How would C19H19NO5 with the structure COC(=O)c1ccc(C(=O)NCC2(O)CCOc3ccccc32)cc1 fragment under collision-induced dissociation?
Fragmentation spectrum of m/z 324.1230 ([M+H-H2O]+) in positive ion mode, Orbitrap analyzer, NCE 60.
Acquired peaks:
Strong, above 30% of base peak | 163.0388, 135.0439
Medium, 5-30% | 103.0175, 153.0544, 117.0697, 145.0646, 111.0438, 95.0488, 120.0204, 70.0648
